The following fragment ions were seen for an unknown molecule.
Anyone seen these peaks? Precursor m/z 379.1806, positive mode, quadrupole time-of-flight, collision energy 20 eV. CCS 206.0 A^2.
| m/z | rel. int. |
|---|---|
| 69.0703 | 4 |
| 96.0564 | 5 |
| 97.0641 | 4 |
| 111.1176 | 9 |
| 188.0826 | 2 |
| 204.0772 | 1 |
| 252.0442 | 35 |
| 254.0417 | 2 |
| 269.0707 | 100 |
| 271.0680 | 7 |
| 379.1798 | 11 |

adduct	[M+H]+
neutral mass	378.1726
precursor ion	C18H27N4O3S+
fragments	111.1176 C8H15+, 96.0564 C4H6N3+, 69.0703 C5H9+
formula	C18H26N4O3S
rdbe	8
groups	sulfonamide, benzene ring, long alkyl chain
smiles	Cn1ncnc1COc1ccc(S(=O)(=O)NC2CCCCCCC2)cc1
